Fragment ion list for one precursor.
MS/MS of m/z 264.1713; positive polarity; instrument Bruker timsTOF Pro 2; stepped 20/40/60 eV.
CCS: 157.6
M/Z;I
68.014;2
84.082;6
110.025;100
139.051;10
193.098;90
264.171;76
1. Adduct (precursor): [M+H]+
2. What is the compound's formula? C14H21N3O2
3. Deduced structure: c1nc(C(=O)N2CCCC(N3CCCC3)C2)c(C)o1
4. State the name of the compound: 1-(5-methyl-1,3-oxazole-4-carbonyl)-3-(pyrrolidin-1-yl)piperidine
